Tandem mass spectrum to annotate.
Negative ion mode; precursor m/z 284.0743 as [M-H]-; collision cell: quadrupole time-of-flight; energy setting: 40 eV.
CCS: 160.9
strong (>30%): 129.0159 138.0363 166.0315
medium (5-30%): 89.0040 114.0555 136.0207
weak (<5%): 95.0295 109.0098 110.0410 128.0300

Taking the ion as [M-H]-, the neutral mass is 284.0743 + 1.0073 = 285.0816 Da.
formula_candidates=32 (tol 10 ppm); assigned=C13H13F2NO4; error=+1.1 ppm; rdbe=7
Observed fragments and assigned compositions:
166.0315 C8H5FNO2-, loss of C5H7FO2
138.0363 C7H5FNO-, loss of C6H7FO3
136.0207 C7H3FNO-, loss of C6H9FO3
129.0159 C6H3F2O-, loss of C7H9NO3
114.0555 C5H8NO2-, loss of C8H4F2O2
Hence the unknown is O=C(COc1ccc(F)cc1F)NC1CC(C(=O)O)C1, corresponding to C13H13F2NO4.
